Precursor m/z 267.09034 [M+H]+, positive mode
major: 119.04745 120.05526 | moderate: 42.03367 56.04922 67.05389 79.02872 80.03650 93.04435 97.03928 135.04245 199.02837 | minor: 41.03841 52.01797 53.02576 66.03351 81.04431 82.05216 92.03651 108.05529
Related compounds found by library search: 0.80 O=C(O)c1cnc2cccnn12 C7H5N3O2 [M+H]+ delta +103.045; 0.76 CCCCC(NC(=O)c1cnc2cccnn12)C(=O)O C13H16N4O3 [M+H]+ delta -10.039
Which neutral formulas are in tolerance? C9H16FN2O4P (-0.4 ppm), C8H12F2N4O4 (+1.5 ppm), C11H14N4O2S (-2.6 ppm); 13 CHNOPSFCl formulas within 5 ppm
Identify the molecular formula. C11H14N4O2S
Which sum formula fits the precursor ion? C11H15N4O2S+
What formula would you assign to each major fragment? 120.05526 C6H6N3+, 119.04745 C6H5N3+, 42.03367 C2H4N+
Output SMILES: CCC1CC1NS(=O)(=O)c1cnc2cccnn12
Instrument: Orbitrap ID-X
CE: 60% (normalized)
